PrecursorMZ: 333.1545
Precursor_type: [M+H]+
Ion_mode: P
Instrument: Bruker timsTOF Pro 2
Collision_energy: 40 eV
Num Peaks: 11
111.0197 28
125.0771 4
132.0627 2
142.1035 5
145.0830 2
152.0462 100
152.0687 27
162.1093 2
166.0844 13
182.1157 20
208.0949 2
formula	C14H19F3N4O2
groups	methoxy, urea, piperidine, pyrimidine, trifluoromethyl
smiles	COc1cc(NC(=O)N2CCC(C(F)(F)F)C(C)(C)C2)ncn1
name	N-(6-methoxypyrimidin-4-yl)-3,3-dimethyl-4-(trifluoromethyl)piperidine-1-carboxamide
